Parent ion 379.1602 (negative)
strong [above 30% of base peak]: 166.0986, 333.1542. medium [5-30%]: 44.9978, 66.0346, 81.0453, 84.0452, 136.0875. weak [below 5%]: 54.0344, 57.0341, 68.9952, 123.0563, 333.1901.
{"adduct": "[M+HCOO]-", "candidate_formulas": "C14H21F3N4O2 (+1.0 ppm), C12H18N10O2 (+1.7 ppm), C11H22F4N4O3 (-2.4 ppm), C9H22ClF3N8 (+3.6 ppm), C12H26F3N2O3P (-3.9 ppm); 18 CHNOPSFCl formulas within 5 ppm", "formula": "C14H21F3N4O2", "neutral_losses": "CH2O2 (formic acid from the adduct) to 333.1542", "smiles": "C(C)(C)C(NC(=O)N1CCOC(c2ccnn2C)C1)C(F)(F)F", "instrument": "Orbitrap ID-X", "collision_energy": "NCE 15/20/60 merged"}
